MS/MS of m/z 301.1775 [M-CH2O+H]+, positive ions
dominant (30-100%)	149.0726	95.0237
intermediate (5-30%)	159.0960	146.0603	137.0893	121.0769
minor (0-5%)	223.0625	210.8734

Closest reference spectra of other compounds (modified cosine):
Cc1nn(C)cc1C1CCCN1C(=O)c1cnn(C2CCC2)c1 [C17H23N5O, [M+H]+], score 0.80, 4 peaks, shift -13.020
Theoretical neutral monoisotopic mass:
330.1804
Possible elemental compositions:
C16H22N6O2 (+1.1 ppm), C15H26N2O6 (+5.2 ppm), C10H24F2N6O4 (-5.8 ppm), C18H31ClOS (+7.2 ppm), C16H24F6 (+7.8 ppm); 36 CHNOPSFCl formulas within 10 ppm
So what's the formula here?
C16H22N6O2
Which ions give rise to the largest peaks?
149.0726 C8H9N2O+, 121.0769 C7H9N2+, 95.0237 C4H3N2O+
Write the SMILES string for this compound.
C1CCC1n1cc(C(=O)N2CC(OC)CC2c2nc(C)n[nH]2)cn1
Exam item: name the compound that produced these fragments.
5-[(2S,4R)-1-(1-cyclobutyl-1H-pyrazole-4-carbonyl)-4-methoxypyrrolidin-2-yl]-3-methyl-1H-1,2,4-triazole
MS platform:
Bruker timsTOF Pro 2
Energy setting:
40 eV
Collision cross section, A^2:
174.3
